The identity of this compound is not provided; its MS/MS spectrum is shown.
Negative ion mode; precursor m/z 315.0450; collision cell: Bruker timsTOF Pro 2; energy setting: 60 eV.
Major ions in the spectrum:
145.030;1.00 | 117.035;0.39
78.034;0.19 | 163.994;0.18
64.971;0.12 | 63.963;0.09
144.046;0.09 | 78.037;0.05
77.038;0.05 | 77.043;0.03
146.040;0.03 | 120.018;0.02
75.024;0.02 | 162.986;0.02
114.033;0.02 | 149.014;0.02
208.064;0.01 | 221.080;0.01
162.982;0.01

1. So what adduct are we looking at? [M-H]-
2. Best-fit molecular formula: C15H12N2O4S
3. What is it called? 2-oxo-N-[(pyridin-3-yl)methyl]-2H-chromene-6-sulfonamide
4. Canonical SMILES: O=S(=O)(NCc1cccnc1)c1ccc2oc(=O)ccc2c1
